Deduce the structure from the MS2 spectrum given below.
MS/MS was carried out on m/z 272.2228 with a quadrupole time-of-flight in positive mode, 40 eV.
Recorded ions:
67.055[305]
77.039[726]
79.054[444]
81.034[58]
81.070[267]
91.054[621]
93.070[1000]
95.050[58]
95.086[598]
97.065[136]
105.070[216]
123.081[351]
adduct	[M+H]+
formula	C15H29NO3
smiles	CCOC1CC(NCC(O)C(C)C)C12CCOCC2
